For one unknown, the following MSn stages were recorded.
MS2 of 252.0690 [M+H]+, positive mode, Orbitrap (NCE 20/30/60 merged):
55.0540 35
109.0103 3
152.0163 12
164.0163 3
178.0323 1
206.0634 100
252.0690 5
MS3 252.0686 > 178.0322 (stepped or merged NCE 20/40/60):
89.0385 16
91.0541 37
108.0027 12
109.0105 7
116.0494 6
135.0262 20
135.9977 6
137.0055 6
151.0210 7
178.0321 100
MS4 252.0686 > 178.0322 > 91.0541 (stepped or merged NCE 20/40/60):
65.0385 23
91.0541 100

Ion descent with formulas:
C12H14NO3S+ -(C3H6O2)-> C9H8NOS+
What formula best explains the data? C12H13NO3S. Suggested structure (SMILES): CC(C)C(C(=O)O)n1sc2ccccc2c1=O.
